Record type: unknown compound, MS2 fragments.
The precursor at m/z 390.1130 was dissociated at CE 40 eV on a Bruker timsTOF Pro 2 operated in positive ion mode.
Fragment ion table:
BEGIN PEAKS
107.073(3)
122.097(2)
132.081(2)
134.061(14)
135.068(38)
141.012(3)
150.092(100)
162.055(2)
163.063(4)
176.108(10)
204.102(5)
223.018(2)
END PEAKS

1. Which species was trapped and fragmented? [M+H]+
2. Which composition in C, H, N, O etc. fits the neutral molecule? C18H19N3O5S
3. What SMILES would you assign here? COc1ccc(C)cc1N1CC(C(=O)NCc2nc(C(=O)O)cs2)CC1=O
